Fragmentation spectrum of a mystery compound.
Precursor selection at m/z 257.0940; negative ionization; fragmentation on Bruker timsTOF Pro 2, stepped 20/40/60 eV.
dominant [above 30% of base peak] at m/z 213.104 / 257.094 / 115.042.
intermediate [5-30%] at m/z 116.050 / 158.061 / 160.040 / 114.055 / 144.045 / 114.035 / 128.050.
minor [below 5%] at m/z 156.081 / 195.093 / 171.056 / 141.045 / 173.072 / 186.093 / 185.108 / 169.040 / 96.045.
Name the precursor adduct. [M-H]-
Formula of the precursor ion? C14H13N2O3-
Which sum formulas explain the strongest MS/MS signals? 213.104 C13H13N2O-; 158.061 C10H8NO-; 144.045 C9H6NO-; 116.050 C8H6N-; 114.055 C5H8NO2-
Determine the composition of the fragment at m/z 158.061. C10H8NO-
Losses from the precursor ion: CO2 (carbon dioxide) to 213.104
Formula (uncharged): C14H14N2O3
Total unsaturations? 9
Identify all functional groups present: carboxylic acid, amide, benzene ring, indole
Candidate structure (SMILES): O=C(O)CN(C(=O)c1cccc2[nH]ccc12)C1CC1
